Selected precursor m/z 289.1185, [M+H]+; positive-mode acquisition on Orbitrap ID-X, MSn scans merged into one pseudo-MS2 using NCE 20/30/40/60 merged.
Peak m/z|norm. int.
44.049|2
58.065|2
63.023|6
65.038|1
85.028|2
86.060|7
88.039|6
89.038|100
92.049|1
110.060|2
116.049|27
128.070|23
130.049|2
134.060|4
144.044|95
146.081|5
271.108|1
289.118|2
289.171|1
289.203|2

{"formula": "C15H16N2O4", "groups": "carboxylic acid, amide, benzene ring, indole, morpholine", "smiles": "O=C(O)CC1CN(C(=O)c2cc3ccccc3[nH]2)CCO1"}
